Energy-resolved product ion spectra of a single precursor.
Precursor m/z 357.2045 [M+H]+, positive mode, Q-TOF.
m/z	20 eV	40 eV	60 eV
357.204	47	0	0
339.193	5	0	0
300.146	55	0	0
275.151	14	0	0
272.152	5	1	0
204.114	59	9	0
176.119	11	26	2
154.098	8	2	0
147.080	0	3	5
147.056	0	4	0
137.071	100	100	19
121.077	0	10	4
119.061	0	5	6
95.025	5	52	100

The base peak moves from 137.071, C7H9N2O+, at the lowest energy to 95.025, C4H3N2O+, at the highest.
{"fragments": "300.146 C15H18N5O2+, 275.151 C14H19N4O2+, 204.114 C11H14N3O+, 176.119 C10H14N3+, 137.071 C7H9N2O+, 95.025 C4H3N2O+", "formula": "C18H24N6O2", "smiles": "CCCn1cc(C(=O)NC2CC(=O)N(C3CC3)C2c2ccnn2C)cn1"}
